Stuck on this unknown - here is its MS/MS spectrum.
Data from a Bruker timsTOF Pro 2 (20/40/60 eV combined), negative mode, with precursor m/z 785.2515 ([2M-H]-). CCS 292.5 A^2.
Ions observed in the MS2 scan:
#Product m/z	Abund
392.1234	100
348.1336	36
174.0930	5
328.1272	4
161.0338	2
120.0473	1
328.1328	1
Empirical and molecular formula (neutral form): C19H18F3N3O3
Give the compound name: 4-({1-[5-(trifluoromethyl)pyridin-2-yl]piperidin-4-yl}carbamoyl)benzoic acid
Proposed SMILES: O=C(O)c1ccc(C(=O)NC2CCN(c3ccc(C(F)(F)F)cn3)CC2)cc1
